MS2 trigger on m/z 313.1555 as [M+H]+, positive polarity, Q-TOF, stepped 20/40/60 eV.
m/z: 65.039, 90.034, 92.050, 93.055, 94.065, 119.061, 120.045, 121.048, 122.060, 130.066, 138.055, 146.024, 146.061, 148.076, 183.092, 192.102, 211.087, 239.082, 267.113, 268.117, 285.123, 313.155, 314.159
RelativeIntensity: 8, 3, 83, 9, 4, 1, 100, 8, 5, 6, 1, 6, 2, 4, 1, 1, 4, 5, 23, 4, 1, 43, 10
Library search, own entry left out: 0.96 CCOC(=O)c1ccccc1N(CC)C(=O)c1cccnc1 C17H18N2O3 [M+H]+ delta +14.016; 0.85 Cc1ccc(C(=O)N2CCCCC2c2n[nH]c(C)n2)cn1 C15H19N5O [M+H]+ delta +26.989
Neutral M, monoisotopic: 312.1474
Which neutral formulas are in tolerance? C18H20N2O3 (+2.7 ppm), C13H21ClN6O (+5.4 ppm), C13H26F2N2S2 (-7.4 ppm), C11H17FN8O2 (+7.6 ppm); 36 CHNOPSFCl formulas within 10 ppm
Formula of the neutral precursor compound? C18H20N2O3
Label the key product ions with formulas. 267.113 C16H15N2O2+, 130.066 C9H8N+, 122.060 C7H8NO+, 120.045 C7H6NO+, 92.050 C6H6N+
What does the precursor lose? C2H6O (ethanol) to 267.113
Top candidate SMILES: CCN(C(=O)c1cncc(C)c1)c1ccccc1C(=O)OCC
Identify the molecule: ethyl 2-(N-ethyl-5-methylpyridine-3-amido)benzoate
